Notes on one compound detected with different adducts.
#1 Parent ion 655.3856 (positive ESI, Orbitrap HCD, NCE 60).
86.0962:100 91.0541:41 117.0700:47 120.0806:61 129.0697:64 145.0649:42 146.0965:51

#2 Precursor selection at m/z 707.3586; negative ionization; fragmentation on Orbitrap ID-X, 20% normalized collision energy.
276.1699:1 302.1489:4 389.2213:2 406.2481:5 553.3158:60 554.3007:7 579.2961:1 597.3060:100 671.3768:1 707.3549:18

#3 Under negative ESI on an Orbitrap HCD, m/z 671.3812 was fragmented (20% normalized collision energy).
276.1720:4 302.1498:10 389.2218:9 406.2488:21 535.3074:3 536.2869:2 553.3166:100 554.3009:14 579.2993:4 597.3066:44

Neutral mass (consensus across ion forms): 672.3889 from 655.3856 as [M+H-H2O]+, 672.3892 from 707.3586 as [M+Cl]-, 672.3885 from 671.3812 as [M-H]-
Q: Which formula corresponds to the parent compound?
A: C39H52N4O6
Q: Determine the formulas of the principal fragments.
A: from the [M+H-H2O]+ precursor, 146.0965 C10H12N+, 129.0697 C10H9+, 120.0806 C8H10N+, 117.0700 C9H9+, 86.0962 C5H12N+
Q: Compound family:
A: Hybrid peptides
Q: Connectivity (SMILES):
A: CC(C)CC(NC(=O)C(Cc1ccccc1)CC(O)C(Cc1ccccc1)NC(=O)OC(C)(C)C)C(=O)NC(Cc1ccccc1)C(N)=O
